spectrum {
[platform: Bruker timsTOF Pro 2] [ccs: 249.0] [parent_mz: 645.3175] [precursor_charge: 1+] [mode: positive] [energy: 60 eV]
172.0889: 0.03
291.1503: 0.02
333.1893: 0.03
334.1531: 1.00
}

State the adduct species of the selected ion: [2M+Na]+
Formula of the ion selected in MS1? C36H42N6NaO4+
For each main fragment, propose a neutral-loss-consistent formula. 334.1531 C18H21N3NaO2+
Suggest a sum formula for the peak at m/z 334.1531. C18H21N3NaO2+
What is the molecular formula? C18H21N3O2
Structure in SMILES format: Cc1cc(C)cc(C(=O)NCCC(=O)NCc2cccnc2)c1
Which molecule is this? 3-[(3,5-dimethylphenyl)formamido]-N-[(pyridin-3-yl)methyl]propanamide
